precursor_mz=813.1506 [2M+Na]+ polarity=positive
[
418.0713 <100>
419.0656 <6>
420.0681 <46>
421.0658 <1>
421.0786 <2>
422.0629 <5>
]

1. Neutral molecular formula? C18H19Cl2N3O3
2. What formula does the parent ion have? C36H38Cl4N6NaO6+
3. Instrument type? Bruker timsTOF Pro 2
4. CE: 60 eV
5. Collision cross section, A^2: 271.6
